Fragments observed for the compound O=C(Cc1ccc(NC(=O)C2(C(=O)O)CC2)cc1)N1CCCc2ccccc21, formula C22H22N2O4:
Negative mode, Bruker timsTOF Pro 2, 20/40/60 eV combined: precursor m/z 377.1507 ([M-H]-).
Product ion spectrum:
<pre>
128.051[4] (C9H6N-)
130.067[17] (C9H8N-)
132.082[82] (C9H10N-)
173.085[16] (C11H11NO-)
200.072[5] (C12H10NO2-)
265.136[68] (C17H17N2O-)
333.162[100] (C21H21N2O2-)
377.152[51] (C22H21N2O4-)
</pre>
